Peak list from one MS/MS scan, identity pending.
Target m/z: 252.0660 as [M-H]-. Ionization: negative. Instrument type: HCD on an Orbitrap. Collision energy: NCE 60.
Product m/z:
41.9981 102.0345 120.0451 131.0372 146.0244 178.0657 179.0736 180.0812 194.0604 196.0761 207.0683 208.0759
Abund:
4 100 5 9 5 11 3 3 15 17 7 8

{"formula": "C15H11NO3", "smiles": "O=C(O)Cn1c2ccccc2c(=O)c2ccccc21", "name": "Cridanimod"}
